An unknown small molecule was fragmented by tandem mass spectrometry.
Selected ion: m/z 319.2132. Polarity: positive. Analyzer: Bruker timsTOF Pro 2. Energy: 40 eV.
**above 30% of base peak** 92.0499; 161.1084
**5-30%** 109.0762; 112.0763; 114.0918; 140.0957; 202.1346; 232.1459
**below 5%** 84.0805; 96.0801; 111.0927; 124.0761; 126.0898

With [M+H]+ as the ion type, we get M = 319.2132 - 1.0073 = 318.2059.
Filtering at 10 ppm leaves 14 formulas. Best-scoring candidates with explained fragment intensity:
C10H26N10S -1.1 ppm, 55%
C17H26N4O2 +1.1 ppm, 99%
C10H23FN10O +5.9 ppm, 65%
C15H25F3N4 +8.8 ppm, 55%
C13H22N10 +9.5 ppm, 99%
Fragment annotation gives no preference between C17H26N4O2 and C13H22N10; C17H26N4O2 is the formula (+1.1 ppm, RDBE 7).
What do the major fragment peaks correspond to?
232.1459 C13H18N3O+, loss of morpholine (C4H9NO)
161.1084 C10H13N2+, loss of C7H14N2O2
140.0957 C7H12N2O+, loss of C10H15N2O
114.0918 C6H12NO+, loss of C11H15N3O
112.0763 C6H10NO+, loss of C11H17N3O
109.0762 C6H9N2+, loss of C11H18N2O2
92.0499 C6H6N+, loss of C11H21N3O2
Substructure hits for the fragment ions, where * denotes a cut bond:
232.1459 *CCN1CCCC(NCc2cccnc2)C1=O
161.1084 *CCCC(*)NCc1cccnc1
114.0918 *CCN1CCOCC1
112.0763 *CCN1CCOCC1
Our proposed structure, C1COCCN1CCN1CCCC(NCc2cccnc2)C1=O, matches the formula C17H26N4O2.
